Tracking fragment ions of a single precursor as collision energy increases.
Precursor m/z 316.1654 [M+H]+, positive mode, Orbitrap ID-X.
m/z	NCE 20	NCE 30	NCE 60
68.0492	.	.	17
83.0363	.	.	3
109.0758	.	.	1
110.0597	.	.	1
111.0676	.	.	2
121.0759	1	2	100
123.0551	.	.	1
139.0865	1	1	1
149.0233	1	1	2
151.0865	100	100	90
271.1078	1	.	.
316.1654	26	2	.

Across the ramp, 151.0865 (C8H11N2O+) is the base peak at the low end and 121.0759 (C7H9N2+) at the high end.
Key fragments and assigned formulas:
151.0865 C8H11N2O+, 121.0759 C7H9N2+
What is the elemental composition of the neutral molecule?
C17H21N3O3
Identify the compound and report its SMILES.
c1ccc(C)c(OCC(=O)NCc2nn(C)c3c2COCC3)c1
